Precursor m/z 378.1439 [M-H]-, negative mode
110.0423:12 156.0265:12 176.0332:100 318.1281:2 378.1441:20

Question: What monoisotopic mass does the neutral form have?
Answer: 379.1508
Question: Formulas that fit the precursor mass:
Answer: C12H20F3N9S (-0.7 ppm), C19H20F3N3O2 (+1.1 ppm), C21H21N3O4 (-5.4 ppm), C12H26FNO11 (+5.8 ppm), C14H21N9O2S (-7.2 ppm); 92 CHNOPSFCl formulas within 10 ppm
Question: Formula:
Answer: C19H20F3N3O2
Question: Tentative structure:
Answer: O=C(Cn1cc(C(F)(F)F)ccc1=O)NCCN1CCc2ccccc2C1
Question: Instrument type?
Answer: Bruker timsTOF Pro 2
Question: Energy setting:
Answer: 20 eV
Question: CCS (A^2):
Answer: 189.5
